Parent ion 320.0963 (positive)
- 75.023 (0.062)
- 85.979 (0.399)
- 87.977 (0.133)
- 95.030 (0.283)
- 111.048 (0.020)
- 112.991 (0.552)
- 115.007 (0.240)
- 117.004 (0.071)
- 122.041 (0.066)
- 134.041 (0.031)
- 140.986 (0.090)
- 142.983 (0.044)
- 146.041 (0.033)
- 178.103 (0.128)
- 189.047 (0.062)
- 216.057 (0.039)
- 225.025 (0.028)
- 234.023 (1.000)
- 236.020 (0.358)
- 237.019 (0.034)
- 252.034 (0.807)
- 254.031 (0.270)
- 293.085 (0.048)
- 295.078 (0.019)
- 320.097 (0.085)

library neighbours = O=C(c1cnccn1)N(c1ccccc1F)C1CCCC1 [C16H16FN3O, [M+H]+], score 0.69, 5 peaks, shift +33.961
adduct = [M+H]+
formula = C16H15ClFN3O
fragments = 252.034 C11H8ClFN3O+, 234.023 C11H6ClFN3+, 178.103 C11H13FN+, 140.986 C5H2ClN2O+, 95.030 C6H4F+
smiles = O=C(c1ncncc1Cl)N(c1ccc(F)cc1)C1CCCC1
instrument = Bruker timsTOF Pro 2
collision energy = 20/40/60 eV combined
ccs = 167.0
